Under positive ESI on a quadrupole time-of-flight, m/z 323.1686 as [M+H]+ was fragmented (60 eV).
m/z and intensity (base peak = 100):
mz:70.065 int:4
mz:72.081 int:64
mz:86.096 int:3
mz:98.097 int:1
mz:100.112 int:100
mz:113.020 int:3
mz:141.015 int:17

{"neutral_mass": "322.1605", "precursor_ion": "C16H21F2N4O+", "fragments": "141.015 C7H3F2O+; 100.112 C6H14N+; 72.081 C4H10N+; 70.065 C4H8N+", "formula": "C16H20F2N4O", "rdbe": "8", "groups": "amide, tertiary amine, benzene ring, pyrazole, aryl fluoride", "smiles": "CCN(CC)CCn1cc(NC(=O)c2c(F)cccc2F)cn1"}
